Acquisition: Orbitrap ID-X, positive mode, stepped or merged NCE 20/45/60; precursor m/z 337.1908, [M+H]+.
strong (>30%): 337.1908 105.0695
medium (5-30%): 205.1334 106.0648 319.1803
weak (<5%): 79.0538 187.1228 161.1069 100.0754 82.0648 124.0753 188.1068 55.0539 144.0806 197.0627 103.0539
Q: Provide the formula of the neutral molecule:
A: C21H24N2O2
Q: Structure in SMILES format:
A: Cc1cccc(CC(=O)Nc2ccc(C)c(N3CCCCC3=O)c2)c1
Q: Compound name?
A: N-[4-methyl-3-(2-oxopiperidin-1-yl)phenyl]-2-(3-methylphenyl)acetamide
